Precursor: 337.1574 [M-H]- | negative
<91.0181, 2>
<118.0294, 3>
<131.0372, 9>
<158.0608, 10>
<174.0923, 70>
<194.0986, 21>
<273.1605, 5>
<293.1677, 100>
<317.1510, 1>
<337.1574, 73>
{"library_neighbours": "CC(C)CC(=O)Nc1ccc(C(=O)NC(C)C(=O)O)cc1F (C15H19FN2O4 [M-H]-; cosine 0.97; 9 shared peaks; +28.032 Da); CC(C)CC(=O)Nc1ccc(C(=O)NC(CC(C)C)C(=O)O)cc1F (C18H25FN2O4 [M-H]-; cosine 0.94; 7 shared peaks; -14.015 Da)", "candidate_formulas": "C17H23FN2O4 (+1.5 ppm), C12H27ClN6OS (-2.6 ppm), C15H28FO5P (-3.4 ppm), C8H22F4N8S (+6.7 ppm), C12H26N4O5S (+6.8 ppm); 43 CHNOPSFCl formulas within 10 ppm", "formula": "C17H23FN2O4", "fragments": "293.1677 C16H22FN2O2-; 194.0986 C11H13FNO-; 174.0923 C11H12NO-", "groups": "carboxylic acid, amide, benzene ring, aryl fluoride", "smiles": "CC(C)CC(=O)Nc1ccc(C(=O)NC(C(=O)O)C(C)C)cc1F", "name": "(2R)-2-{[3-fluoro-4-(3-methylbutanamido)phenyl]formamido}-3-methylbutanoic acid", "instrument": "Bruker timsTOF Pro 2", "collision_energy": "stepped 20/40/60 eV", "ccs": "193.8"}
